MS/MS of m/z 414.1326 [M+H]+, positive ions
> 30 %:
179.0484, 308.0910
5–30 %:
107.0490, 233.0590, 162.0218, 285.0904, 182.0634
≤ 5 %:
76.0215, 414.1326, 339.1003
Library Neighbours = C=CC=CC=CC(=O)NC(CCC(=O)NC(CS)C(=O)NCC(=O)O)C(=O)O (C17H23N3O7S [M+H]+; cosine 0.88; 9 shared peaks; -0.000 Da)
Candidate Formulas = C16H25ClFNO8 (+0.1 ppm), C14H27ClF3NO5S (+0.6 ppm), C17H23N3O7S (-0.8 ppm), C13H26ClF2NO9 (-2.6 ppm), C18H25ClN3O4P (-4.3 ppm); 89 CHNOPSFCl formulas within 5 ppm
Formula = C17H23N3O7S
Precursor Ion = C17H24N3O7S+
Diagnostic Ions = 107.0490 = hydroxybenzyl
Rdbe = 8
Groups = carboxylic acid, amide, phenol, primary amine, thioether, benzene ring
Smiles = NC(CCC(=O)NC(CSCc1ccc(O)cc1)C(=O)NCC(=O)O)C(=O)O
Name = S-(4-Hydroxybenzyl)glutathione
Reported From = Gastrodia elata
Instrument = Orbitrap ID-X
Collision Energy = NCE 20
